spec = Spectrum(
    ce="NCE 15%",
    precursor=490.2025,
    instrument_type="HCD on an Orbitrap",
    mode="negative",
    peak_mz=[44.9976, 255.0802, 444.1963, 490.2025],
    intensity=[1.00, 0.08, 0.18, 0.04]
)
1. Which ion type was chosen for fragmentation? [M+HCOO]-
2. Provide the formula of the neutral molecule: C23H31N3O4S
3. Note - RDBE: 10
4. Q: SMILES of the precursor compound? COc1ccccc1N1CCN(S(=O)(=O)CCNC(=O)CCCc2ccccc2)CC1
